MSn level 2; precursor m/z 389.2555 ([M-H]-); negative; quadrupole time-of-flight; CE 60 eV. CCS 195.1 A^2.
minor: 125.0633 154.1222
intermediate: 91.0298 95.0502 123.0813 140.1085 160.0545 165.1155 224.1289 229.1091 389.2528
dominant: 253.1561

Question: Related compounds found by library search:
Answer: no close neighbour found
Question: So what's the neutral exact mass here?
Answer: 390.2631
Question: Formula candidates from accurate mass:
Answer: C21H34N4O3 (-0.8 ppm), C15H35N8O2P (+1.8 ppm), C19H33F3N4O (+5.5 ppm), C17H30N10O (+6.1 ppm), C19H31FN8 (-7.2 ppm); 25 CHNOPSFCl formulas within 10 ppm
Question: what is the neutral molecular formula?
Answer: C21H34N4O3
Question: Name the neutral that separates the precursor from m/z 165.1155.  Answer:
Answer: C13H20O3
Question: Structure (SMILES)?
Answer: CC(C)(C)n1cc(CN2CCN(C(=O)CC3CCC(C(=O)O)CC3)CC2)cn1
